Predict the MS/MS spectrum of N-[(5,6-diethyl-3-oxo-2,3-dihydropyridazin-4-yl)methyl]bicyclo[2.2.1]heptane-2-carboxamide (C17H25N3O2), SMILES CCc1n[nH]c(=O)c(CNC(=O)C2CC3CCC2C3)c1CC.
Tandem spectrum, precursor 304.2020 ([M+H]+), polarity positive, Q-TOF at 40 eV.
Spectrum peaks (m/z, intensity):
strong (>30%): 95.0860 [C7H11+] 165.1025 [C9H13N2O+]
medium (5-30%): 137.1078 [C8H13N2+] 182.1291 [C9H16N3O+]
weak (<5%): 67.0548 [C5H7+] 82.0658 [C5H8N+] 93.0704 [C7H9+] 109.0764 [C6H9N2+] 123.0807 [C8H11O+]
